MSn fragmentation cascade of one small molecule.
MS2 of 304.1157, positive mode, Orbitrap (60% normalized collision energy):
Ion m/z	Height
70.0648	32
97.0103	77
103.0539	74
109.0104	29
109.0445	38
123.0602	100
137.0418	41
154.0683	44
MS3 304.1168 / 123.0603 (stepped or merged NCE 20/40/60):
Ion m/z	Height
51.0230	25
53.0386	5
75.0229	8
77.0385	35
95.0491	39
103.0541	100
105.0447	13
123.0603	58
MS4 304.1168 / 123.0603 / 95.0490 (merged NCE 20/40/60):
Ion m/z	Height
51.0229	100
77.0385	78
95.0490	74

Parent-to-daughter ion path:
C17H19FNOS+, minus C9H11NOS gives C8H8F+
Ion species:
[M+H]+
Molecular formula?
C17H18FNOS
What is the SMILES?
O=C(CCc1ccccc1F)NCC1(c2ccsc2)CC1
